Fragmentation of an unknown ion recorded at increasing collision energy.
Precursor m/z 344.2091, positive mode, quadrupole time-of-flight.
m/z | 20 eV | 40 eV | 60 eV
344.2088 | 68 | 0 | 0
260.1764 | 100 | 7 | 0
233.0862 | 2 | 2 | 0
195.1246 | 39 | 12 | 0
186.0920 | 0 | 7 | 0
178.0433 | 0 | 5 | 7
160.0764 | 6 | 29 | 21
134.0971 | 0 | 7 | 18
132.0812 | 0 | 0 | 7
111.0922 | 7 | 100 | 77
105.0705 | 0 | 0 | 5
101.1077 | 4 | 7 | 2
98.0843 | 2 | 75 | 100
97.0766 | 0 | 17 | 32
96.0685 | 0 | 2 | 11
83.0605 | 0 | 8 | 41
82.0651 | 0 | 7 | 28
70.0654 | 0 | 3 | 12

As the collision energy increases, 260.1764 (C15H22N3O+) gives way to 98.0843 (C5H10N2+) as the dominant ion.
Q: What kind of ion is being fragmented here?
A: [M+H]+
Q: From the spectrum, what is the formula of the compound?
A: C18H25N5O2
Q: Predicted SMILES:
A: Cc1noc(CN2CCN(CC(=O)Nc3cccc(C)c3C)CC2)n1
